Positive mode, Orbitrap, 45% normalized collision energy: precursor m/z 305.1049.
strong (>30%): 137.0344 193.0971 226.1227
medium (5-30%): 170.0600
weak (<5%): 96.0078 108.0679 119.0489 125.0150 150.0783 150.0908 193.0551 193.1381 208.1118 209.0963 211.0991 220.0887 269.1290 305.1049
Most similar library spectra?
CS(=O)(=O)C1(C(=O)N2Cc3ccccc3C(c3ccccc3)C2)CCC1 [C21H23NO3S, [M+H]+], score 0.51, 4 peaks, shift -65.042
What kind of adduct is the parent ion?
[M+H]+
Neutral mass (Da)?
304.0979
Possible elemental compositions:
C16H17ClN2O2 (-0.8 ppm), C13H21Cl2F3 (+1.3 ppm), C11H14F2N4O4 (-2.3 ppm), C8H14FN8O2P (+4.9 ppm); 24 CHNOPSFCl formulas within 5 ppm
So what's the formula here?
C16H17ClN2O2
Key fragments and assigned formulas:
226.1227 C15H16NO+; 209.0963 C15H13O+; 193.0971 C10H13N2O2+; 170.0600 C11H8NO+; 137.0344 C6H5N2O2+
Can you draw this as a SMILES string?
CC1(C)CC(=O)C2=C(C1)NC(=O)NC2c1ccccc1Cl
